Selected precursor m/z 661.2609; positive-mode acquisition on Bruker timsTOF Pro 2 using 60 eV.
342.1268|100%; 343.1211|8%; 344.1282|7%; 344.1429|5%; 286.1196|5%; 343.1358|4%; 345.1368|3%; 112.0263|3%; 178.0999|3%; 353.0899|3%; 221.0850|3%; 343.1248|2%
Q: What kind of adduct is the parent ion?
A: [2M+Na]+
Q: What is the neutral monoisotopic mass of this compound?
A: 319.1354
Q: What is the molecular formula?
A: C16H21N3O2S
Q: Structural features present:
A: urea; benzene ring; thiazole
Q: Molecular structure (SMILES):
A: Cc1cccc(OCC(C)NC(=O)NCc2scnc2C)c1
